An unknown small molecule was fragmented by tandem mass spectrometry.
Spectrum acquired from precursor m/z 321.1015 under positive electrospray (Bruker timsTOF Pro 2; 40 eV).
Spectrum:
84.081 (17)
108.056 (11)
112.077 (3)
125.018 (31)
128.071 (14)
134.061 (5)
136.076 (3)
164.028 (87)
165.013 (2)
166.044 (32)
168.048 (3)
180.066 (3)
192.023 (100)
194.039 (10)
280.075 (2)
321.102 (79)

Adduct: [M+H]+
Give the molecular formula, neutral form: C14H16N4O3S
Rings/DBs: 9
Assigned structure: Cn1cc(-c2ncc(C(=O)N3CCCC(C(=O)O)C3)s2)cn1
